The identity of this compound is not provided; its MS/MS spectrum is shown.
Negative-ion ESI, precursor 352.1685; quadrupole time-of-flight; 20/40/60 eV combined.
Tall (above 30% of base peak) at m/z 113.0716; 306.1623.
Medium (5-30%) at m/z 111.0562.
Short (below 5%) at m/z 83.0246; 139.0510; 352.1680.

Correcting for [M+HCOO]-, the parent compound comes out at 352.1685 - 44.9982 = 307.1703 Da.
Accurate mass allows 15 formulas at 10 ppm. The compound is C16H22FN3O2 (+2.3 ppm, 7 rings plus double bonds).
The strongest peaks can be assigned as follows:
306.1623 C16H21FN3O2-, loss of formic acid from the adduct (CH2O2)
113.0716 C5H9N2O-, loss of C12H14FNO3
111.0562 C5H7N2O-, loss of C12H16FNO3
Proposed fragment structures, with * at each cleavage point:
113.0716 *NCC(=O)NC1CC1
111.0562 *NCC(=O)NC1CC1
Identity: N-cyclopropyl-2-({[2-(4-fluorophenyl)-2-methylpropyl]carbamoyl}amino)acetamide, C16H22FN3O2, structure CC(C)(CNC(=O)NCC(=O)NC1CC1)c1ccc(F)cc1.
